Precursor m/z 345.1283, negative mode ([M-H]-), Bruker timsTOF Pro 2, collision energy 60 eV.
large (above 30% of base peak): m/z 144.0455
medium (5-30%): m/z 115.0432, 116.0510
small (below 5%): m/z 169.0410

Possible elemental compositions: C18H22N2O3S (+1.3 ppm), C12H23N6O2PS (+4.3 ppm), C10H18F4N6O3 (-6.0 ppm), C14H18N8OS (+9.1 ppm), C10H23FN4O6S (+9.7 ppm); 78 CHNOPSFCl formulas within 10 ppm. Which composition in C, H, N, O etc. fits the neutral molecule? C18H22N2O3S. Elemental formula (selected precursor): C18H21N2O3S-. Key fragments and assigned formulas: 144.0455 C9H6NO-, 116.0510 C8H6N-, 115.0432 C8H5N-. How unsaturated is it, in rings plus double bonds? 9. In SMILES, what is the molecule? CCS(=O)C1CCCCC1NC(=O)c1cc2ccccc2c(=O)[nH]1. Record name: N-[2-(ethanesulfinyl)cyclohexyl]-1-oxo-1,2-dihydroisoquinoline-3-carboxamide.
